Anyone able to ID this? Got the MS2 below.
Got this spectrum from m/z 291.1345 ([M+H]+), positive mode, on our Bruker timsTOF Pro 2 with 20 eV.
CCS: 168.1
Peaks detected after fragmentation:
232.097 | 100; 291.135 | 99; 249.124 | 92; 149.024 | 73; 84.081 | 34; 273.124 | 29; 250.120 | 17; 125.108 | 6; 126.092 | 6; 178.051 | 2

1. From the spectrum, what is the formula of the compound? C15H18N2O4
2. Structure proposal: CC(=O)NC1CCCN(C(=O)c2ccc(C(=O)O)cc2)C1
